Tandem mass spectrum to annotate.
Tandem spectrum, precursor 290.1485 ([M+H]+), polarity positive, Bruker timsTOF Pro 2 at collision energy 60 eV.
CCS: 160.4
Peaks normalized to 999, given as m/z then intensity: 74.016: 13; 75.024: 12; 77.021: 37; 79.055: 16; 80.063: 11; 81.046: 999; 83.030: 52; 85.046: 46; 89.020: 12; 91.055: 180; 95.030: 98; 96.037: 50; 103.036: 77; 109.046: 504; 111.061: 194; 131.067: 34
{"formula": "C13H18F3N3O", "smiles": "CN(C(=O)Cn1cccn1)C1CCCCC1C(F)(F)F"}
